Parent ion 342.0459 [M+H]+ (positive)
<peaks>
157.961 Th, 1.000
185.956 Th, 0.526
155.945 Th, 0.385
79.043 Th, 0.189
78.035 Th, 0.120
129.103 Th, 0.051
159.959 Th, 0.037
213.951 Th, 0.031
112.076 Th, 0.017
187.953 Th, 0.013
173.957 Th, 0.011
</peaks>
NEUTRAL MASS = 341.0375
FORMULA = C13H16BrN3O3
FRAGMENTS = 185.956 C6H5BrNO+; 157.961 C5H5BrN+; 155.945 C5H3BrN+; 79.043 C5H5N+; 78.035 C5H4N+
GROUPS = amide, secondary amine, pyridine, morpholine, pyrrolidine, aryl bromide
SMILES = O=C(Cn1cc(Br)ccc1=O)N1CCOC2CNCC21
INSTRUMENT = Bruker timsTOF Pro 2
COLLISION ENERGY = 60 eV
CCS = 166.1
